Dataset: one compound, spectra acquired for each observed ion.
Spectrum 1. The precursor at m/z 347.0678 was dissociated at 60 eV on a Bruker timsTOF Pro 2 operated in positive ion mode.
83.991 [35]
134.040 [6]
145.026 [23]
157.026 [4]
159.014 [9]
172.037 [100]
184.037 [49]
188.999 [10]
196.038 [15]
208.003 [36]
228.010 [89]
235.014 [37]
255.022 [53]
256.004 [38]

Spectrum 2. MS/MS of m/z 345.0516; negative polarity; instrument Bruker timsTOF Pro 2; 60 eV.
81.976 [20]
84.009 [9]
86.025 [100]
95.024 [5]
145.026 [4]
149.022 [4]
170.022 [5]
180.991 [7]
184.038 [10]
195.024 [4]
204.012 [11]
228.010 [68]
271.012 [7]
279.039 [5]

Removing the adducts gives 346.0605 from 347.0678 as [M+H]+; 346.0589 from 345.0516 as [M-H]-.
Formula	C14H13F3N2O3S
Fragments	from the [M+H]+ precursor, 256.004 C11H5F3NOS+; 235.014 C11H5F2N2S+; 145.026 C7H4F3+; 83.991 C3H2NS+
Smiles	O=C(NC(CO)CO)c1csc(-c2cccc(C(F)(F)F)c2)n1
